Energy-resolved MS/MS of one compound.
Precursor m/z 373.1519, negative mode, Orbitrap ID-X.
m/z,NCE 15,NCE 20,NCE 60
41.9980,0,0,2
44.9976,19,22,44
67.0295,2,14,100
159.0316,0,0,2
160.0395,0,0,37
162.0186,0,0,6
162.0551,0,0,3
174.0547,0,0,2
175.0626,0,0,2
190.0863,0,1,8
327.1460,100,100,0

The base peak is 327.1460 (C17H19N4O3-) when the collision energy is low and 67.0295 (C3H3N2-) when it is high.
1. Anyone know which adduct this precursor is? [M+HCOO]-
2. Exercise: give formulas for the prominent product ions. 327.1460 C17H19N4O3-; 67.0295 C3H3N2-
3. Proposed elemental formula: C17H20N4O3
4. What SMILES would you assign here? O(C)c1ccc(OC)c2c1cc(C(=O)NCCn1ccnc1)n2C
